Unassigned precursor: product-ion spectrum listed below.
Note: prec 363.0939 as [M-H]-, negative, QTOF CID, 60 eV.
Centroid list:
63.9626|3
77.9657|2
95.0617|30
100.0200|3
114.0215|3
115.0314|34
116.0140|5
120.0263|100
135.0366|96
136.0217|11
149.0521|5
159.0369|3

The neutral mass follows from [M-H]- as 363.0939 + 1.0073 = 364.1012 Da.
128 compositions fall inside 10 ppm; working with C16H17FN4O3S (+1.7 ppm; RDBE 10).
Candidate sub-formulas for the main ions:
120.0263 C7H3FN-, loss of C9H13N3O3S
116.0140 C7H2NO-, loss of C9H14FN3O2S
95.0617 C5H7N2-, loss of C11H9FN2O3S
63.9626 O2S-, loss of C16H16FN4O
These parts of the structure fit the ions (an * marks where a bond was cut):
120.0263 *c1cccc(F)c1C#N
95.0617 *c1cnn(CC)c1
The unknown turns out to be 2-cyano-N-[(2R,3S)-2-(1-ethyl-1H-pyrazol-4-yl)oxolan-3-yl]-3-fluorobenzene-1-sulfonamide; its formula is C16H17FN4O3S and its SMILES is CCn1cc(C2OCCC2NS(=O)(=O)c2cccc(F)c2C#N)cn1.
